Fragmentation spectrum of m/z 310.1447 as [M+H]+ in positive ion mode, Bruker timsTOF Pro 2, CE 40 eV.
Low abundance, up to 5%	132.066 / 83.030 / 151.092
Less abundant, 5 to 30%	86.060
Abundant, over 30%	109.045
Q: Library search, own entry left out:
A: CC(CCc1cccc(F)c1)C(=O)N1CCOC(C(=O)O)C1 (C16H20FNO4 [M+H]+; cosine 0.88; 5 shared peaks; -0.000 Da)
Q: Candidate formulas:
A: C16H20FNO4 (-0.7 ppm), C17H21F2NS (+3.7 ppm), C13H21F2NO5 (-4.4 ppm), C7H19F4N7S (+5.0 ppm), C14H28ClNS2 (+7.3 ppm); 30 CHNOPSFCl formulas within 10 ppm
Q: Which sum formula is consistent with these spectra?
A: C16H20FNO4
Q: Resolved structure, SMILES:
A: CC(CCc1ccccc1F)C(=O)N1CCOC(C(=O)O)C1
Q: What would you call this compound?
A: 4-[4-(2-fluorophenyl)-2-methylbutanoyl]morpholine-2-carboxylic acid
